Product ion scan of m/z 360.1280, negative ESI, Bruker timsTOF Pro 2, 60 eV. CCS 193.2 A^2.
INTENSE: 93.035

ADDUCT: [M-H]-
FORMULA: C19H23NO4S
SMILES: CC1(C)CN(Cc2ccsc2C(=O)O)CC(COc2ccccc2)O1
